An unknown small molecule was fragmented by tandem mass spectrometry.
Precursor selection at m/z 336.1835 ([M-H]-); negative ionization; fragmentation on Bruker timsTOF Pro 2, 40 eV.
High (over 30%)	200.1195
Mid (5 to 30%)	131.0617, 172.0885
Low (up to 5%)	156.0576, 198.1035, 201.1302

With [M-H]- as the ion type, we get M = 336.1835 + 1.0073 = 337.1908.
Formula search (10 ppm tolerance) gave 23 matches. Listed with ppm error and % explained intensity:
C19H23N5O +1.5 ppm, 100%
C16H24FN5O2 -1.9 ppm, 100%
C17H28N3O2P -3.4 ppm, 100%
Candidate C19H23N5O preferred (+1.5 ppm, RDBE 11); candidates such as C16H24FN5O2 achieve the same coverage only with more heteroatom kinds.
Peak-by-peak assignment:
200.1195 C12H14N3-, loss of C7H8N2O
198.1035 C12H12N3-, loss of C7H10N2O
172.0885 C10H10N3-, loss of C9H12N2O
156.0576 C9H6N3-, loss of C10H16N2O
131.0617 C8H7N2-, loss of C11H15N3O
Fragment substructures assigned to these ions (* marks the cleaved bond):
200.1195 *N1CCCC1c1nc2cc(C)ccc2[nH]1
198.1035 *N1CCCC1c1nc2cc(C)ccc2[nH]1
131.0617 *c1nc2cc(C)ccc2[nH]1
These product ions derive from Cc1ccc2[nH]c(C3CCCN3C(=O)Cc3c(C)n[nH]c3C)nc2c1, molecular formula C19H23N5O.
